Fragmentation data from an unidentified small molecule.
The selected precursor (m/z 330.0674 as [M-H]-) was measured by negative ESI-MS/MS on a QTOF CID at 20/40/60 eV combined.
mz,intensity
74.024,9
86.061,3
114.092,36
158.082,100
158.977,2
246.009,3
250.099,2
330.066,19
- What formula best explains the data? C15H19Cl2NO3
- SMILES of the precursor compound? CCC(C)C(=O)N(CCc1ccc(Cl)cc1Cl)CC(=O)O
